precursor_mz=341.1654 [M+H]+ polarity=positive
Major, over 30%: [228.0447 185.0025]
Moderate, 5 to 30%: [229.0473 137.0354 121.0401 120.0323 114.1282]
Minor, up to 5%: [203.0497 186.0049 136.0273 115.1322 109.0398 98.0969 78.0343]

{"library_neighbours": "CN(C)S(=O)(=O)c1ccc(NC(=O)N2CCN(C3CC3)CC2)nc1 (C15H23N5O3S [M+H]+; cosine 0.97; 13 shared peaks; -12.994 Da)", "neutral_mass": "340.1569", "formula": "C15H24N4O3S", "fragments": "228.0447 C8H10N3O3S+, 185.0025 C6H5N2O3S+, 121.0401 C6H5N2O+, 120.0323 C6H4N2O+, 114.1282 C7H16N+", "groups": "sulfonamide, urea, pyridine", "smiles": "CN(C)S(=O)(=O)c1ccc(NC(=O)N2CC(C(C)(C)C)C2)nc1", "instrument": "Bruker timsTOF Pro 2", "collision_energy": "40 eV", "ccs": "190.0"}
